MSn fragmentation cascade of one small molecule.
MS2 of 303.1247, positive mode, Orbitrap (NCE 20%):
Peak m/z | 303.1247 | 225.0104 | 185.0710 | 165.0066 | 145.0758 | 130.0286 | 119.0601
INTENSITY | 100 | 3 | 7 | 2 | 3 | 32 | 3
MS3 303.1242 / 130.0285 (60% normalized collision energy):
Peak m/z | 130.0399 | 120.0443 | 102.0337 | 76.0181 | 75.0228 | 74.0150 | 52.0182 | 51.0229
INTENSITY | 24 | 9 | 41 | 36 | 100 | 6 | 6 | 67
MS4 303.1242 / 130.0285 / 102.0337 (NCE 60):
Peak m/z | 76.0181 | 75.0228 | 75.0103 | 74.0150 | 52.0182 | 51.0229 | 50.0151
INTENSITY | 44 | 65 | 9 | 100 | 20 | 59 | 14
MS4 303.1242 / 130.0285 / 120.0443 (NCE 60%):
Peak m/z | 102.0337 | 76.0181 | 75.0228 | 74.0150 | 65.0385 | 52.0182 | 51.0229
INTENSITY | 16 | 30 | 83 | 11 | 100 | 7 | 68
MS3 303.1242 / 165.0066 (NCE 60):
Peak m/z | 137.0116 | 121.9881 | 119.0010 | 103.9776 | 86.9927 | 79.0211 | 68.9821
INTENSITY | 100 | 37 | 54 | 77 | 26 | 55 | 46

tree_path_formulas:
C18H15N4O+, minus C10H11N3 gives C8H4NO+, minus CO gives C7H4N+
ADDUCT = [M+H]+
FORMULA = C18H14N4O
SMILES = C(#N)c1cccc(C(=O)N2CC(n3cnc4ccccc43)C2)c1
